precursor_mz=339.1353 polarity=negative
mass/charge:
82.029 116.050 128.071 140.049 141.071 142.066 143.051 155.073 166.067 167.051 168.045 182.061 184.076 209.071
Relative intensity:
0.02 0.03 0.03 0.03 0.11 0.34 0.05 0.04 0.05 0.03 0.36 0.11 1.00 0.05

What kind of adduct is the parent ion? [M-H]-
From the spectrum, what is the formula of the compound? C19H20N2O4
What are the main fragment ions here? 184.076 C12H10NO-; 168.045 C11H6NO-; 142.066 C10H8N-
Best-matching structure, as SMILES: Cc1[nH]c(=O)c(C(=O)N2CCCC(C(=O)O)C2)cc1-c1ccccc1
Instrument: Bruker timsTOF Pro 2
Collision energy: 60 eV
CCS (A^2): 185.6
